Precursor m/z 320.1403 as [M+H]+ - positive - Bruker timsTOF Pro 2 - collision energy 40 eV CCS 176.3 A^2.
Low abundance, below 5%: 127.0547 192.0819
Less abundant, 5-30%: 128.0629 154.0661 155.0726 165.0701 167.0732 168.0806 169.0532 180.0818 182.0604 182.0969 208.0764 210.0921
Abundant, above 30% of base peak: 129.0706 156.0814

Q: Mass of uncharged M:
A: 319.1321
Q: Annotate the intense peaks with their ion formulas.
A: 210.0921 C14H12NO+, 182.0969 C13H12N+, 180.0818 C13H10N+, 169.0532 C11H7NO+, 167.0732 C12H9N+, 156.0814 C11H10N+, 154.0661 C11H8N+, 129.0706 C10H9+
Q: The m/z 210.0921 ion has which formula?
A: C14H12NO+
Q: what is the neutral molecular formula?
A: C19H17N3O2
Q: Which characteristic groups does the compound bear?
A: lactam; benzene ring
Q: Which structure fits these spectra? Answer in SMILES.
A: O=C1CC(c2nc(C3CC3)no2)CN1c1cccc2ccccc12
